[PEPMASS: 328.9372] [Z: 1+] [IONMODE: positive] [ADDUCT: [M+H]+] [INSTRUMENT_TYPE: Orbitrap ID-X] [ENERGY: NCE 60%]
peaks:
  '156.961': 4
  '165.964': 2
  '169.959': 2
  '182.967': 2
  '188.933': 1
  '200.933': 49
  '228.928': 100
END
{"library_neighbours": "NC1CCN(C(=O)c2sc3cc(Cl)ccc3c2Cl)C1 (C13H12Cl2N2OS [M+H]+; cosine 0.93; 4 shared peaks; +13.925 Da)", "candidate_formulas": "C12H6Cl2N2OS2 (+0.2 ppm), C8H3Cl2FN2O7 (-0.6 ppm), C10H2ClN2O7P (+3.4 ppm); 24 CHNOPSFCl formulas within 5 ppm", "formula": "C12H6Cl2N2OS2", "precursor_ion": "C12H7Cl2N2OS2+", "smiles": "O=C(Nc1nccs1)c1sc2cc(Cl)ccc2c1Cl"}
